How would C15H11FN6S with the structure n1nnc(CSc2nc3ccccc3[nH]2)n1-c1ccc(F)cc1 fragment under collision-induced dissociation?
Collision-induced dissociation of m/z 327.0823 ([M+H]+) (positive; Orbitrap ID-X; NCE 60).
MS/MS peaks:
{44.979, 3%} (CHS+) | {75.023, 3%} (C6H3+) | {92.049, 3%} | {93.057, 5%} | {95.029, 3%} (C6H4F+) | {97.010, 10%} | {113.040, 34%} | {118.052, 2%} | {119.060, 70%} (C7H7N2+) | {122.040, 63%} | {123.035, 53%} | {149.017, 4%} (C7H5N2S+) | {149.051, 100%} | {150.025, 7%} | {151.032, 39%} (C7H7N2S+) | {163.032, 15%} (C8H7N2S+).
